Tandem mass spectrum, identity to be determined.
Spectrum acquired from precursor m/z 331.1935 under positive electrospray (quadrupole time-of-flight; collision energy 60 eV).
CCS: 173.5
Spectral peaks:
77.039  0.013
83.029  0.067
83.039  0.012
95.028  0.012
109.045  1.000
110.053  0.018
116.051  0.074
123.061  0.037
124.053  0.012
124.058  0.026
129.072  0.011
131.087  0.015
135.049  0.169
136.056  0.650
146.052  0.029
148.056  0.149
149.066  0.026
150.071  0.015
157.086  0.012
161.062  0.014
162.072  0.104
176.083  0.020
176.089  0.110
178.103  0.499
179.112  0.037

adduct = [M+H]+
neutral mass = 330.1856
formula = C18H23FN4O
rdbe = 9
smiles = OC1CC(NCc2c(F)cccc2N2CCCC2)C1n1cccn1
